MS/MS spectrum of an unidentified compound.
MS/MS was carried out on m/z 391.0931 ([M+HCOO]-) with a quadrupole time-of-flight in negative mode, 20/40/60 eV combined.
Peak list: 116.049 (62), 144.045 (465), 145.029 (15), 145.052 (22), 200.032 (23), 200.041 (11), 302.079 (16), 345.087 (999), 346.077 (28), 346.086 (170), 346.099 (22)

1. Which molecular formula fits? C18H13F3N2O2
2. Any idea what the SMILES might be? O=C(NCc1cccc(C(F)(F)F)c1)c1cc(=O)[nH]c2ccccc12
3. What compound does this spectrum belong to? 2-oxo-N-{[3-(trifluoromethyl)phenyl]methyl}-1,2-dihydroquinoline-4-carboxamide
